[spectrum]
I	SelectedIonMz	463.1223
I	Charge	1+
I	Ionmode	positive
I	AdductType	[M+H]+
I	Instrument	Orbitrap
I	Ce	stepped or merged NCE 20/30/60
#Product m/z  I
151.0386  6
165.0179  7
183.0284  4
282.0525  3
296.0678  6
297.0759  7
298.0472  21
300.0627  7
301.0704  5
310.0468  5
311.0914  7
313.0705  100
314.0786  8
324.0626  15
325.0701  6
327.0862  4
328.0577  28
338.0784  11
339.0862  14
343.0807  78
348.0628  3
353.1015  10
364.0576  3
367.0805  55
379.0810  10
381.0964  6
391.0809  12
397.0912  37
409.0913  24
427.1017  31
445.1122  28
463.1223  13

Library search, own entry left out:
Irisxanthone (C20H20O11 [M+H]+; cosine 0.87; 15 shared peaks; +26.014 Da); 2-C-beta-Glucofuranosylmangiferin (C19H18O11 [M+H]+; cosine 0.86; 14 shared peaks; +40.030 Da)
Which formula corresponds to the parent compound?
C22H22O11
So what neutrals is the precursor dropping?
H2O (water) to 445.1122; H4O2 (two waters) to 427.1017
What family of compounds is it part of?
Phenylpropanoids and polyketides / Flavonoids
Which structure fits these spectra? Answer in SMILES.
COc1cc(-c2cc(=O)c3c(O)c(C4OC(CO)C(O)C(O)C4O)c(O)cc3o2)ccc1O
Compound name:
Isoscoparin
